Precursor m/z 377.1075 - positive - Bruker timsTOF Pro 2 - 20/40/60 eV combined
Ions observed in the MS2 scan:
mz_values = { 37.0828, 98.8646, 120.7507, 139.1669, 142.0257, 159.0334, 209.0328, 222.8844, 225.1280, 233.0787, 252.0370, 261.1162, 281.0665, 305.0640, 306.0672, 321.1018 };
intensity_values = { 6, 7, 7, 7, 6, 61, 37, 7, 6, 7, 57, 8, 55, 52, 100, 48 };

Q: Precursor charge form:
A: [M+H]+
Q: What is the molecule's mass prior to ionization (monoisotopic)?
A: 376.1008
Q: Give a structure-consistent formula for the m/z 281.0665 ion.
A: C12H8F3N4O+
Q: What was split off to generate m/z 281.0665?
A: C3H4N4
Q: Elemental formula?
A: C15H11F3N8O
Q: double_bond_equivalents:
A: 13
Q: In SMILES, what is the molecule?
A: Cn1nnc(Cn2cnc3c(cnn3-c3cccc(C(F)(F)F)c3)c2=O)n1
